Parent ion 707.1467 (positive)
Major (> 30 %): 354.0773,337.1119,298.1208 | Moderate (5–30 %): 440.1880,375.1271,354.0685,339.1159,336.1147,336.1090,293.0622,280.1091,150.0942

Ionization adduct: [2M+H]+
What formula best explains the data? C14H15N3O6S
Predicted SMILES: O1CCCOc2cc(S(=O)(=O)Nc3cnn(C)c3C(=O)O)ccc21
Instrument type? Bruker timsTOF Pro 2
Energy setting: 20/40/60 eV combined
Collision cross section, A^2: 250.0
